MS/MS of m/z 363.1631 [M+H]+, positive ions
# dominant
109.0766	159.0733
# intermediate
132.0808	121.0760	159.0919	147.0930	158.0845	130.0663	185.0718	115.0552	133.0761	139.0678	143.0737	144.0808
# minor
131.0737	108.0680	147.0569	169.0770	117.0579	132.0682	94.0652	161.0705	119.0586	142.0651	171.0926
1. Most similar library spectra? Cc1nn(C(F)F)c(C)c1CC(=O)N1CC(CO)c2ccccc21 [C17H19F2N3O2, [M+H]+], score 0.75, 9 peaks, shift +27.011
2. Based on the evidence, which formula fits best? C18H20F2N4O2
3. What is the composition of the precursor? C18H21F2N4O2+
4. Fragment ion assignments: 159.0733 C7H9F2N2+; 132.0808 C9H10N+; 109.0766 C6H9N2+
5. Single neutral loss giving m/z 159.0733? C11H12N2O2
6. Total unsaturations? 10
7. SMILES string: Cc1nn(C(F)F)c(C)c1CC(=O)Nc1ccc2c(c1)CCCC(=O)N2
8. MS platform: Bruker timsTOF Pro 2
9. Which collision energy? 60 eV
10. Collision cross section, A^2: 195.8
